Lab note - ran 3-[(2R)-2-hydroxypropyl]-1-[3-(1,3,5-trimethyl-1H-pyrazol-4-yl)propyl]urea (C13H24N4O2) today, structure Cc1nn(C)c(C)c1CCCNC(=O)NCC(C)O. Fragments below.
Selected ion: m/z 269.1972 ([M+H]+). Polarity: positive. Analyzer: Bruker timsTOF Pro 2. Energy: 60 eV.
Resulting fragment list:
- +++ (> 30 %): 123.093
- ++ (5–30 %): 82.066 / 137.108 / 109.077 / 111.093 / 94.066 / 151.124
- + (≤ 5 %): 135.092 / 80.051 / 121.077 / 122.085
